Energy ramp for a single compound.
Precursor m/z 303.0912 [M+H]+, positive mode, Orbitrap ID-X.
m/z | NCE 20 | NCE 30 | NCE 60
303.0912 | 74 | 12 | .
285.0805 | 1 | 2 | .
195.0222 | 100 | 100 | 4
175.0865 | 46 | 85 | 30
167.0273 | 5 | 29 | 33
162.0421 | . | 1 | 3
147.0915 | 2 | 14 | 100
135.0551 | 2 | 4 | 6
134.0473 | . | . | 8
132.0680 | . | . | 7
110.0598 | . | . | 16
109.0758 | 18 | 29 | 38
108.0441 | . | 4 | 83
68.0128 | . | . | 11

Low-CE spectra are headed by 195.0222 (C8H7N2O2S+); high-CE spectra are headed by 147.0915 (C9H11N2+).
Q: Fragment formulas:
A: 195.0222 C8H7N2O2S+; 175.0865 C10H11N2O+; 167.0273 C7H7N2OS+; 147.0915 C9H11N2+; 109.0758 C6H9N2+; 68.0128 C3H2NO+
Q: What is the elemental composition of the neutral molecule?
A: C14H14N4O2S
Q: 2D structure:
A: Cc1ccnc(NC(=O)CC2CSc3nccc(=O)n32)c1
